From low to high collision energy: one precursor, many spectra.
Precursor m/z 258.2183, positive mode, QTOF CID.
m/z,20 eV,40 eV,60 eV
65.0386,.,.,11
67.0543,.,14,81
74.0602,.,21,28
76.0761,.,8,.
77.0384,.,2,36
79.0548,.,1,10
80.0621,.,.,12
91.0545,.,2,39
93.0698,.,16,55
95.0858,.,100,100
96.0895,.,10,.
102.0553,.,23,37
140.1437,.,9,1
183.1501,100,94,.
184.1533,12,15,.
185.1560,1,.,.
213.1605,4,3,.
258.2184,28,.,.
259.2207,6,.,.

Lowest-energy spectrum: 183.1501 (C10H19N2O+) on top. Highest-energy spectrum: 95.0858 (C7H11+) on top.
ADDUCT	[M+H]+
FORMULA	C13H27N3O2
NAME	1-({1-[(dimethylamino)methyl]cyclopentyl}methyl)-3-(2-hydroxyethyl)-3-methylurea
SMILES	CN(C)CC1(CNC(=O)N(C)CCO)CCCC1
